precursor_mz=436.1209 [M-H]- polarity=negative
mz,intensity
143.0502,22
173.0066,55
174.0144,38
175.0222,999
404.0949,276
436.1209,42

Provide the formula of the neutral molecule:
C24H23NO5S
What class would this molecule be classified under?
Azoles / Oxazoles
Functional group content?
carboxylic acid; methoxy; benzene ring; thiophene
Structure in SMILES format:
COC(Cc1ccc(OCCc2nc(-c3ccccc3)oc2C)c2ccsc12)C(=O)O
Proposed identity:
Aleglitazar
Which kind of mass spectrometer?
Orbitrap ID-X, MSn scans merged into one pseudo-MS2
Energy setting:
NCE 20/30/40/60 merged
